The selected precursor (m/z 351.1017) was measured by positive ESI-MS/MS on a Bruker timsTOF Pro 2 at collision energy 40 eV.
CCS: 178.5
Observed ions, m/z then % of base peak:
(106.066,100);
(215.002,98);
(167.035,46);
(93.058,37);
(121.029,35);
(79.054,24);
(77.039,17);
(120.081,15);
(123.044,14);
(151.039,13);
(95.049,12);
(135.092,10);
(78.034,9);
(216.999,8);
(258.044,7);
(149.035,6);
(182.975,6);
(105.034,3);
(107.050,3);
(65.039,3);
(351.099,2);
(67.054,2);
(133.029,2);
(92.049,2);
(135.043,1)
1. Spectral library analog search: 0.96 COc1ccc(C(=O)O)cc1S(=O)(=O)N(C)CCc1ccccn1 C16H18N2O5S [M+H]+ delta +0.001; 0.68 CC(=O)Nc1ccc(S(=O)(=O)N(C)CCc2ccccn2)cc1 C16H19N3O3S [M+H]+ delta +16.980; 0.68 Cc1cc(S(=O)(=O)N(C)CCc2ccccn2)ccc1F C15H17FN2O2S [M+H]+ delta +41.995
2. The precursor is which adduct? [M+H]+
3. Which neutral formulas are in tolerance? C16H18N2O5S (+2.2 ppm), C9H13ClF2N10O (+4.0 ppm), C10H21Cl2FN4O4 (+5.8 ppm); 114 CHNOPSFCl formulas within 10 ppm
4. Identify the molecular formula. C16H18N2O5S
5. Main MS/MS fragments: 215.002 C8H7O5S+; 121.029 C7H5O2+; 106.066 C7H8N+; 93.058 C6H7N+; 79.054 C6H7+
6. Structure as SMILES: COc1ccc(C(=O)O)cc1S(=O)(=O)N(C)CCc1cccnc1
